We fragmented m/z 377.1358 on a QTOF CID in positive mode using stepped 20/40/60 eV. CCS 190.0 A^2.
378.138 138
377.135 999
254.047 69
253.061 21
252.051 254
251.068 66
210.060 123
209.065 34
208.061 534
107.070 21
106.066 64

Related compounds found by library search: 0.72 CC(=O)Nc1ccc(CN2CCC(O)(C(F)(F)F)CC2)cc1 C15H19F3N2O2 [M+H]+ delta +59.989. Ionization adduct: [M+Na]+. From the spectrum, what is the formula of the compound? C16H23ClN4O3. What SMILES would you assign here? CCN(CC)c1ncc(Cl)c(C(=O)NC2(C(=O)O)CCCCC2)n1.
